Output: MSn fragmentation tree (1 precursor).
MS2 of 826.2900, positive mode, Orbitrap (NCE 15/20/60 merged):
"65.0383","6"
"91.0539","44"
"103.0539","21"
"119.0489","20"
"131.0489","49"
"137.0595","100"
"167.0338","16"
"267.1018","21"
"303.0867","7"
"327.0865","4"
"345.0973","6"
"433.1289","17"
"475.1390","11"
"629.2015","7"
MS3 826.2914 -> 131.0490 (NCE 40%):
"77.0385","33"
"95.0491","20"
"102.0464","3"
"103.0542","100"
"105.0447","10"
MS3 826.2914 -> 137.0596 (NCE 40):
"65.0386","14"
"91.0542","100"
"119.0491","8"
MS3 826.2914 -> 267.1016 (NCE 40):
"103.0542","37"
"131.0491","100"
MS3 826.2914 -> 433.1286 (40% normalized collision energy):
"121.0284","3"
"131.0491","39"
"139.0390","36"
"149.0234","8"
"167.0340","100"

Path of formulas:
C41H48NO17+ -(C32H41NO16)-> C9H7O+
C41H48NO17+ -(C33H39NO15)-> C8H9O2+
C41H48NO17+ -(C24H33NO14)-> C17H15O3+
C41H48NO17+ -(C16H27NO10)-> C25H21O7+
Precursor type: [M+NH4]+. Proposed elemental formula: C41H44O17. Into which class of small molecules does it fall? Prenol lipids / Terpene glycosides. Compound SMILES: O=C(C=Cc1ccccc1)OCC=C1C(OC2OC(CO)C(O)C(O)C2O)OC=C(C(=O)OCCc2ccc(O)c(O)c2)C1CC(=O)OCCc1ccc(O)c(O)c1.
